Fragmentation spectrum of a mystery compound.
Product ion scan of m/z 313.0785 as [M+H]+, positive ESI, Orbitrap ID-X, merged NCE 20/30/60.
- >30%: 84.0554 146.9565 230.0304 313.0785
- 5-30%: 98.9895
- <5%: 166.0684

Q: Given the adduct [M+H]+, what is the neutral mass? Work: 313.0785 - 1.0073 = 312.0712 Da.
Candidates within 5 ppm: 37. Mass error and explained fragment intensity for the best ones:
C12H16N4O2S2 -0.8 ppm, 100%
C10H10F2N8S -1.6 ppm, 54%
C12H8N8O3 -2.3 ppm, 54%
C9H14F2N4O4S +2.7 ppm, 62%
C9H17FN4O3S2 -4.4 ppm, 100%
Rather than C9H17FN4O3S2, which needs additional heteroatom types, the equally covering C12H16N4O2S2 is selected (-0.8 ppm, RDBE 7).
Candidate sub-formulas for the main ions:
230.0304 C9H12NO2S2+, loss of C3H5N3
146.9565 C4H3O2S2+, loss of C8H14N4
84.0554 C3H6N3+, loss of C9H11NO2S2
Interpreted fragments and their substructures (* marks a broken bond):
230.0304 *C1CCCCN1S(=O)(=O)c1cccs1
146.9565 *S(=O)(=O)c1cccs1
84.0554 *c1nncn1C
The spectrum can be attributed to 2-(4-METHYL-4H-1,2,4-TRIAZOL-3-YL)-1-(THIOPHENE-2-SULFONYL)PIPERIDINE, C12H16N4O2S2, Cn1cnnc1C1CCCCN1S(=O)(=O)c1cccs1.
Remember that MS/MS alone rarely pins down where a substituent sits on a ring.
